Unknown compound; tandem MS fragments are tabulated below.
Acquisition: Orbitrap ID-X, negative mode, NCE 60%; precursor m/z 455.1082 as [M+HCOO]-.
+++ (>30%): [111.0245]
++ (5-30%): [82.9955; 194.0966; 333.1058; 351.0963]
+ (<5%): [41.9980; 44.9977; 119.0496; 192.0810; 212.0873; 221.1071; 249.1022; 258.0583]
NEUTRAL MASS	410.1100
PRECURSOR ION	C23H20FN2O5S-
FRAGMENTS	333.1058 C20H17N2OS-; 212.0873 C14H11FN-; 194.0966 C14H12N-; 192.0810 C14H10N-; 111.0245 C9H3-; 82.9955 C4H3S-
FORMULA	C22H19FN2O3S
RDBE	14
GROUPS	amide; benzene ring; thiophene; aryl fluoride
SMILES	C(=O)(COc1ccccc1F)Nc1ccc2c(c1)CN(C(=O)c1cccs1)CC2
